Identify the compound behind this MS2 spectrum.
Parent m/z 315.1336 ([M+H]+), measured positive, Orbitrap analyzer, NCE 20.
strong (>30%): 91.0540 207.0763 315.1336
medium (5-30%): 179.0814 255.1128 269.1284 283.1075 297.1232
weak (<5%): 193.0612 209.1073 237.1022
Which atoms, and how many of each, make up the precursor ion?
C17H19N2O4+
Motif-indicating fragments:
91.0540 = benzyl/tropylium
What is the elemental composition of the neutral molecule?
C17H18N2O4
Which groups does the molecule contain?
carboxylic acid, ester, methoxy, benzene ring, imidazole
Deduced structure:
COC(=O)C(=Cc1cnc(C)n1Cc1ccccc1)CC(=O)O
